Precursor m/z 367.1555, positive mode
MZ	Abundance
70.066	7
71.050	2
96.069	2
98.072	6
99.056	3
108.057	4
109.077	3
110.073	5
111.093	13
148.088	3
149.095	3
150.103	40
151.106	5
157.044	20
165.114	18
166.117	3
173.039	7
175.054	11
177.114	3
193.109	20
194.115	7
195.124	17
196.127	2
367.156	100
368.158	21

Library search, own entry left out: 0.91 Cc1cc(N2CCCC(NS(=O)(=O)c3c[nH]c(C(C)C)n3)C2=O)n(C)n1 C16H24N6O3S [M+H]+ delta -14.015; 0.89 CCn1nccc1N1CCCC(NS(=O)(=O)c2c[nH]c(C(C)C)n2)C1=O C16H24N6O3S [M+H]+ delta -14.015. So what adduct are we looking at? [M+H]+. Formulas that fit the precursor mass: C15H22N6O3S (+2.2 ppm), C18H18F4N4 (+4.0 ppm), C13H21F3N6OS (+8.9 ppm), C11H24ClN8O2P (+9.3 ppm); 88 CHNOPSFCl formulas within 10 ppm. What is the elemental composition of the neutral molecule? C15H22N6O3S. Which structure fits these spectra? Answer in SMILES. CC(C)c1nc(S(=O)(=O)NC2CCCN(c3ccnn3C)C2=O)c[nH]1. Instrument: Bruker timsTOF Pro 2. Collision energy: stepped 20/40/60 eV. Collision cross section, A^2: 184.2.
